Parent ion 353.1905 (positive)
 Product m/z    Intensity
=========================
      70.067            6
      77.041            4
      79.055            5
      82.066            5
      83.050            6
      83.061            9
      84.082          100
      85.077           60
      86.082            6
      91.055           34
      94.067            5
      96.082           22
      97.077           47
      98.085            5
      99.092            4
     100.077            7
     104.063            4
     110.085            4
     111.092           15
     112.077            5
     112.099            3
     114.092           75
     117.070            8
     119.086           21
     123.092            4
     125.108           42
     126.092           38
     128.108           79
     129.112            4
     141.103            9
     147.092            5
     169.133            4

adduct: [M+H]+
formula: C18H28N2O3S
precursor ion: C18H29N2O3S+
diagnostic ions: 91.055 = benzyl/tropylium
name: 1-(oxan-4-yl)-4-[4-(propan-2-yl)benzenesulfonyl]piperazine
smiles: O1CCC(N2CCN(S(=O)(=O)c3ccc(C(C)C)cc3)CC2)CC1
instrument: Bruker timsTOF Pro 2
collision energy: 60 eV
ccs: 188.3
